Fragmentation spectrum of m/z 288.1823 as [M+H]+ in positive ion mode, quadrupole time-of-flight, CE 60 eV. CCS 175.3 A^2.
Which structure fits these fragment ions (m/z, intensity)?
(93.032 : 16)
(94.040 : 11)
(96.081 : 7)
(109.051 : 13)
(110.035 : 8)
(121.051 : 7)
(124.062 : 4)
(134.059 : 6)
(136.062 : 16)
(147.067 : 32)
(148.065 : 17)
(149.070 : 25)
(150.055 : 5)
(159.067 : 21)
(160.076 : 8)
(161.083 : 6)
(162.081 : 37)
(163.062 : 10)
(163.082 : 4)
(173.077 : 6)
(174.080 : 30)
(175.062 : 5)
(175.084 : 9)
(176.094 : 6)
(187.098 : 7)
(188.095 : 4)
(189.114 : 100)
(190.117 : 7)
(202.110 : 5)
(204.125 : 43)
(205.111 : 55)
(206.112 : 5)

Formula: C15H21N5O
Groups: aniline nitrogen, pyrimidine
Smiles: CC(C)Cc1nc(-c2cnc(C3CCCC3)nc2N)no1
